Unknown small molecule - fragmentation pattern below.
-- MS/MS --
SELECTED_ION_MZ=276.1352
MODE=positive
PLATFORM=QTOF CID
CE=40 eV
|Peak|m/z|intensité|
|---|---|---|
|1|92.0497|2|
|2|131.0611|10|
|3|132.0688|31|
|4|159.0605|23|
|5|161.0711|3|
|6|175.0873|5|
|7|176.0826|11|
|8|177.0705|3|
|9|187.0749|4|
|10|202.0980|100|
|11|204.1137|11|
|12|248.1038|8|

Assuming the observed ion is [M+H]+, M is 276.1352 - 1.0073 = 275.1279 Da.
10 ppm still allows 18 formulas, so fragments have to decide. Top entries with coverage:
C14H17N3O3 +3.4 ppm, 88%
C8H18N7O2P +7.1 ppm, 83%
C9H15F2N7O -9.8 ppm, 85%
On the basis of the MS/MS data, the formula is C14H17N3O3 (+3.4 ppm; 8 rings and double bonds).
Peak-by-peak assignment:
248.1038 C12H14N3O3+, loss of ethylene (C2H4)
204.1137 C11H14N3O+, loss of C3H4O2
202.0980 C11H12N3O+, loss of C3H6O2 (methyl acetate or propionic acid)
176.0826 C9H10N3O+, loss of C5H8O2
132.0688 C8H8N2+, loss of C6H10NO3
131.0611 C8H7N2+, loss of C6H11NO3
Putative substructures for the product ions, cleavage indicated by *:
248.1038 *OC(=O)C(C)NC(=O)c1ccc2c(c1)ncn2C
204.1137 *C(C)NC(=O)c1ccc2c(c1)ncn2C
202.0980 *C(C)NC(=O)c1ccc2c(c1)ncn2C
176.0826 *NC(=O)c1ccc2c(c1)ncn2C
Conclusion: ethyl 2-[(1-methyl-1H-1,3-benzodiazol-5-yl)formamido]propanoate, C14H17N3O3, CCOC(=O)C(C)NC(=O)c1ccc2c(c1)ncn2C.
